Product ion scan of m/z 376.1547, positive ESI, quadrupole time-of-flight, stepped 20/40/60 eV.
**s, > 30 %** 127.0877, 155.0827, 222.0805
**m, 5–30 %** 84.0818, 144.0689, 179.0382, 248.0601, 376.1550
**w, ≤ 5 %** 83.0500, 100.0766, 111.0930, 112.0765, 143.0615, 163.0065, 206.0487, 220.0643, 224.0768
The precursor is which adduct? [M+H]+
What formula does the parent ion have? C18H23ClN5O2+
What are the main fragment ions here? 222.0805 C11H13ClN3+; 179.0382 C9H8ClN2+; 155.0827 C7H11N2O2+; 127.0877 C6H11N2O+; 84.0818 C5H10N+
How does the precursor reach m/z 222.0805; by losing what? C7H10N2O2
Molecular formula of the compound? C18H22ClN5O2
Report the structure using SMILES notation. CC1CCNC(=O)C1NC(=O)N1CCN(c2ccc(C#N)cc2Cl)CC1
